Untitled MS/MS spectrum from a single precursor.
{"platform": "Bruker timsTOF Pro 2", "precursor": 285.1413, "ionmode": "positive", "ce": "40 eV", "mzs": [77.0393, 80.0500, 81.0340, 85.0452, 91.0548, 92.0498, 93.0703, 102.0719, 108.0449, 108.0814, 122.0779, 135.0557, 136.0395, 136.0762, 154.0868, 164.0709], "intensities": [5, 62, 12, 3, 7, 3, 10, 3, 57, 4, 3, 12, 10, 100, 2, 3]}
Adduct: [M+H]+
Neutral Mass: 284.1336
Fragments: 136.0762 C8H10NO+; 135.0557 C7H7N2O+; 108.0449 C6H6NO+; 81.0340 C5H5O+; 80.0500 C5H6N+
Formula: C14H18F2N2O2
Smiles: CCOc1cccc(CC(=O)NC2CCCC2(F)F)n1
